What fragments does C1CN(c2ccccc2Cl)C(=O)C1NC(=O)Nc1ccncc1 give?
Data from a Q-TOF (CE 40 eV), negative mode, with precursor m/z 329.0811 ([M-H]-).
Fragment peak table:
"Peak","peak_mz","Abundance %","label"
"1","93.046","100","C5H5N2-"
"2","126.012","34","C6H5ClN-"
"3","175.038","36",""
